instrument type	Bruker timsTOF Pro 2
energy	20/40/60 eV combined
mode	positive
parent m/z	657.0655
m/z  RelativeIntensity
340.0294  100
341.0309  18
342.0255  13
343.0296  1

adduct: [2M+Na]+
formula: C12H15NO5S2
rdbe: 6
